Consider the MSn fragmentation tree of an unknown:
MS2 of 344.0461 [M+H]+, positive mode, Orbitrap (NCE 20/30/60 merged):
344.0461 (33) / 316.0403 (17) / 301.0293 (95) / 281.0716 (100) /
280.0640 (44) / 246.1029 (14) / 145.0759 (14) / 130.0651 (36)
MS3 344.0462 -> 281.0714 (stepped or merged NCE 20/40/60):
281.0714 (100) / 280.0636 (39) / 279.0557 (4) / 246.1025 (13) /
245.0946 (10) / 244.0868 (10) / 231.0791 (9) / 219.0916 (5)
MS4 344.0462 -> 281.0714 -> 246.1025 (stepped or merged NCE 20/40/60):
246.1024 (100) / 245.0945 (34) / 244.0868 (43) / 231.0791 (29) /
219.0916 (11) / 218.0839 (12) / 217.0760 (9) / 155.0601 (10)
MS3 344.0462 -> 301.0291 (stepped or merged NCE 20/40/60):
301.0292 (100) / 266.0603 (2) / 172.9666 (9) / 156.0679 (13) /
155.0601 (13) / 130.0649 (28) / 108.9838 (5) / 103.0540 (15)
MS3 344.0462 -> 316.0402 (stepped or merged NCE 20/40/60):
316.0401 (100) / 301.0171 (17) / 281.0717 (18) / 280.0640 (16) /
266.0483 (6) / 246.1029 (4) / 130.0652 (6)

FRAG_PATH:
C16H12Cl2N5+ -(HN3)-> C16H11Cl2N2+
C16H12Cl2N5+ -(N2)-> C16H12Cl2N3+
What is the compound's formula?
C16H11Cl2N5
Q: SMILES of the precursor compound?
Cc1ccc2[nH]cc(-c3nnnn3-c3ccc(Cl)c(Cl)c3)c2c1
